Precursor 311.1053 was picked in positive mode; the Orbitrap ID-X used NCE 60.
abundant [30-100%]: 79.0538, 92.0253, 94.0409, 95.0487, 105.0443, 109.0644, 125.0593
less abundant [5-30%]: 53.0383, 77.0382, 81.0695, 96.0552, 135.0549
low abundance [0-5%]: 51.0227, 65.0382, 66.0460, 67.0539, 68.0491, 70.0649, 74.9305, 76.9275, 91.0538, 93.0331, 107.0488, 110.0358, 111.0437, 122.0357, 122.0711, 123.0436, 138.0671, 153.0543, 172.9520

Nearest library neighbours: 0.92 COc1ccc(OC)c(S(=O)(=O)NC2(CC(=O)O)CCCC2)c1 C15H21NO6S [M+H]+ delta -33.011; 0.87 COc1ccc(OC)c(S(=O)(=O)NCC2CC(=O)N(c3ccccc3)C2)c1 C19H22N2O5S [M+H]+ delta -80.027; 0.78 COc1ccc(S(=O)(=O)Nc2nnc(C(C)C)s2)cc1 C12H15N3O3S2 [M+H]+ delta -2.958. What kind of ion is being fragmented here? [M+H]+. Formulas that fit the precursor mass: C9H19ClN6O2S (+0.5 ppm), C14H18N2O4S (-2.3 ppm), C10H11F5N6 (+4.8 ppm); 28 CHNOPSFCl formulas within 5 ppm. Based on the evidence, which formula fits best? C14H18N2O4S. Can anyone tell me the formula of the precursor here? C14H19N2O4S+. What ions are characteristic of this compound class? 77.0382 = phenyl. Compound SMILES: CCCc1nccn1S(=O)(=O)c1cc(OC)ccc1OC.
